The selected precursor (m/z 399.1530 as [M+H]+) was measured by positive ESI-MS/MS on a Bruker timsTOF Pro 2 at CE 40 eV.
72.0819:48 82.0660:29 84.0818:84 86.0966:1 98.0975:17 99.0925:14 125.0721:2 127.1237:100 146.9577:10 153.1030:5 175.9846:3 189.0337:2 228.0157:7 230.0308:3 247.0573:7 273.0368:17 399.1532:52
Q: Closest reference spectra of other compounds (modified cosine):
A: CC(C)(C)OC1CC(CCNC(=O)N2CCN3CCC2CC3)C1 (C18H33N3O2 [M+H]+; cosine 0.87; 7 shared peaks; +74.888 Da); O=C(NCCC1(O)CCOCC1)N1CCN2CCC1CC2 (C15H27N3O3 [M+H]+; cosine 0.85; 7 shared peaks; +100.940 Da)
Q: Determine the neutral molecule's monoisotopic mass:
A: 398.1446
Q: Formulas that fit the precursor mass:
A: C17H26N4O3S2 (+2.7 ppm), C24H27ClOS (-3.5 ppm), C27H23ClO (+5.0 ppm), C16H21F2N6O2P (+6.4 ppm); 147 CHNOPSFCl formulas within 10 ppm
Q: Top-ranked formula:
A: C17H26N4O3S2
Q: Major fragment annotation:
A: 127.1237 C7H15N2+, 84.0818 C5H10N+, 72.0819 C4H10N+
Q: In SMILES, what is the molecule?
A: O=C(NCC1CCN(S(=O)(=O)c2cccs2)C1)N1CCN2CCC1CC2
Q: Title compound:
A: N-{[1-(thiophene-2-sulfonyl)pyrrolidin-3-yl]methyl}-1,4-diazabicyclo[3.2.2]nonane-4-carboxamide
